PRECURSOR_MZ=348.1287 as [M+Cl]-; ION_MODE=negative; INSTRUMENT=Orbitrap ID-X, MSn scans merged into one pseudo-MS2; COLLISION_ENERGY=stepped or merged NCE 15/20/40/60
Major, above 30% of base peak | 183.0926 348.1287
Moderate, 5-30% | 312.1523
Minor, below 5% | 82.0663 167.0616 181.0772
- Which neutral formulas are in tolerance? C12H28ClN3O2S (+0.7 ppm), C18H20FN3O (+0.8 ppm), C8H18F3N9O (+2.1 ppm), C15H21F2N3O2 (-2.8 ppm), C10H24FN5O3S (+2.9 ppm); 13 CHNOPSFCl formulas within 5 ppm
- Neutral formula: C18H20FN3O
- Identify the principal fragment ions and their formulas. 312.1523 C18H19FN3O-, 183.0926 C12H11N2-, 167.0616 C11H7N2-
- Identify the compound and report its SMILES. Cc1cc(NC(=O)NC2CC(C)(F)C2)ccc1-c1ccncc1
